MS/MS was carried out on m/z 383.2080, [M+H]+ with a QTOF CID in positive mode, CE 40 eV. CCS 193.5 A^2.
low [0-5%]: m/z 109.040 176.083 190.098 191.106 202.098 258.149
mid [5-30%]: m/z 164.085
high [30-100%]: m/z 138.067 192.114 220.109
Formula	C21H26N4O3
Smiles	N1(c2nccc(OC)n2)CCC(C(=O)N2CC(C)(C)Oc3ccccc32)CC1
Name	4-[1-(4-methoxypyrimidin-2-yl)piperidine-4-carbonyl]-2,2-dimethyl-3,4-dihydro-2H-1,4-benzoxazine
